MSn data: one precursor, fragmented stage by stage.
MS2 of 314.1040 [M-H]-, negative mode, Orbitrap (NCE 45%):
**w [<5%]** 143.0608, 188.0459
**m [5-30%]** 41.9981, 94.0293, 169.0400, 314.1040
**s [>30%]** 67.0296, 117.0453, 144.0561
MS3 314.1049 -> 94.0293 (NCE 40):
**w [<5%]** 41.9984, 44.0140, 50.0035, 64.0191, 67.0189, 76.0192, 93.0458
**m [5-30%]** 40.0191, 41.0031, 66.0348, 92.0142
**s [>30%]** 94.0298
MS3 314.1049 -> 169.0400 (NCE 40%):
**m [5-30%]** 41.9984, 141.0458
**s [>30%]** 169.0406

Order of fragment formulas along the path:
C18H12N5O- -(C8H7N3)-> C10H5N2O-
What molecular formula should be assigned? C18H13N5O
Q: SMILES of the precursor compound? O=C(Nc1cccc2ncccc12)c1ccc(-n2cccn2)nc1
